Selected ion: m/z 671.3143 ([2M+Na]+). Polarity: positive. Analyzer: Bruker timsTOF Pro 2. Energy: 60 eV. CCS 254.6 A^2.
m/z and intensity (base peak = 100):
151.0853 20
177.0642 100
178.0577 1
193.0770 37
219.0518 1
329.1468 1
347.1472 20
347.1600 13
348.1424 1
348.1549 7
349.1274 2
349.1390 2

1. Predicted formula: C15H24N4O2S
2. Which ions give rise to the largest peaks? 193.0770 C8H14N2NaS+; 151.0853 C6H12N2NaO+
3. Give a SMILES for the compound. CC(C)c1nc(CCNC(=O)NCC(=O)N2CCCC2)cs1
